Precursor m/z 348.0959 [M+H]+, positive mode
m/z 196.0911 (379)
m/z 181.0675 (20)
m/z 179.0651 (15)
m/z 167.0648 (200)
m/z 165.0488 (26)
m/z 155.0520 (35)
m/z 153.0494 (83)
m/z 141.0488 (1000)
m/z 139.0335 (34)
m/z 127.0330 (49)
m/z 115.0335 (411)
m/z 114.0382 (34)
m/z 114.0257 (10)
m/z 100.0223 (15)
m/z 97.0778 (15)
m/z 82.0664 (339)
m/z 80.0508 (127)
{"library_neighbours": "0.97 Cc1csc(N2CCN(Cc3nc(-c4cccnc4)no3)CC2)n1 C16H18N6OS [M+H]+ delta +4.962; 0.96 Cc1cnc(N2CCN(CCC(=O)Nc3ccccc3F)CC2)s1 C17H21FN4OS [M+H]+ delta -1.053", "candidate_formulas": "C15H17N5OS2 (+3.4 ppm), C11H17ClF3N3O4 (+7.6 ppm), C23H10FN3 (+7.9 ppm), C10H17F3N3O5P (+8.2 ppm), C16H18N3O2PS (+8.3 ppm); 91 CHNOPSFCl formulas within 10 ppm", "formula": "C15H17N5OS2", "fragments": "196.0911 C9H14N3S+, 141.0488 C6H9N2S+, 115.0335 C4H7N2S+", "smiles": "c1cscc1-c1noc(CN2CCN(c3nc(C)cs3)CC2)n1", "name": "1-(4-methyl-1,3-thiazol-2-yl)-4-{[3-(thiophen-3-yl)-1,2,4-oxadiazol-5-yl]methyl}piperazine", "instrument": "Bruker timsTOF Pro 2", "collision_energy": "40 eV", "ccs": "182.1"}
